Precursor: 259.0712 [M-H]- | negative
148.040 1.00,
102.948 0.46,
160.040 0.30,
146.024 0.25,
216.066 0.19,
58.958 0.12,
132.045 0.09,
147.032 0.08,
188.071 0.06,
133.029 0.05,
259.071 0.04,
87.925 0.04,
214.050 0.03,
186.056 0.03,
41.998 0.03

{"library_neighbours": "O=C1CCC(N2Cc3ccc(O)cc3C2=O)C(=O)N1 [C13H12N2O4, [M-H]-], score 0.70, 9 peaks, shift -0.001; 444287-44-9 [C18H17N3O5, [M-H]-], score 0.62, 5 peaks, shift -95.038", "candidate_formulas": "C14H13FN2S (+0.5 ppm), C10H16ClF3O2 (-2.4 ppm), C13H12N2O4 (-4.7 ppm); 13 CHNOPSFCl formulas within 5 ppm", "formula": "C13H12N2O4", "instrument": "Orbitrap ID-X", "collision_energy": "45% (normalized)"}
